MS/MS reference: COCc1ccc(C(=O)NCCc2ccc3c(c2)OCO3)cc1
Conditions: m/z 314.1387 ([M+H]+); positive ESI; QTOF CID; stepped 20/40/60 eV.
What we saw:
ProductMz;I(rel);Annotation
89.0387;0.39;C7H5+
91.0545;0.19;C7H7+
119.0495;0.09;C8H7O+
121.0652;0.03;C8H9O+
149.0603;1.00;C9H9O2+
314.1389;0.04;C18H20NO4+
Ion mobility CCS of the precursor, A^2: 176.4
